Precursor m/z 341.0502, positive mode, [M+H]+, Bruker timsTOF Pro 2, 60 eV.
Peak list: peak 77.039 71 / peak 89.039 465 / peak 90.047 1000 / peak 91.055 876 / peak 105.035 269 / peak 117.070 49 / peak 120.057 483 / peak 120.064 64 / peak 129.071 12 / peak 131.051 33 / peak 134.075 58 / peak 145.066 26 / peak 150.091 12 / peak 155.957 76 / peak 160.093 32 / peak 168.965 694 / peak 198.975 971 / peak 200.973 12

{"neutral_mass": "340.0423", "precursor_ion": "C14H18BrN2O3+", "fragments": "198.975 C8H8BrO+; 168.965 C7H6Br+; 155.957 C6H5Br+; 120.057 C8H8O+; 105.035 C7H5O+; 91.055 C7H7+; 90.047 C7H6+; 89.039 C7H5+", "diagnostic_ions": "91.055 = benzyl/tropylium, 77.039 = phenyl", "formula": "C14H17BrN2O3", "groups": "amide; lactam; methoxy; benzene ring; aryl bromide", "smiles": "COc1cc(Br)cc(CNC(=O)C2CCC(=O)NC2)c1"}
